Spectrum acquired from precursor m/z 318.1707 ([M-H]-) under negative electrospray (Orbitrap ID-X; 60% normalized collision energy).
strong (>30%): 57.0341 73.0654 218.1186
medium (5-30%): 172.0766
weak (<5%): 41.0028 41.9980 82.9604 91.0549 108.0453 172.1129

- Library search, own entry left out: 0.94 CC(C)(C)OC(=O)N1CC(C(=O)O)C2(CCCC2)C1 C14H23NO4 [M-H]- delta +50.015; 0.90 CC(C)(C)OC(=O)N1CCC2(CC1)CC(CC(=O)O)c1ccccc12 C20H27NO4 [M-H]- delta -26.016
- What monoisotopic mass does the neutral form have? 319.1784
- Which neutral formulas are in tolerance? C8H23F2N7O4 (+0.1 ppm), C16H27F2NOS (-0.5 ppm), C18H25NO4 (-1.2 ppm), C13H26ClN5O2 (+1.5 ppm), C13H25F4NO3 (+2.9 ppm); 12 CHNOPSFCl formulas within 5 ppm
- MolecularFormula: C18H25NO4
- SMILES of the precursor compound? CC(C)(C)OC(=O)N1CCC(Cc2ccccc2)(C(=O)O)CC1
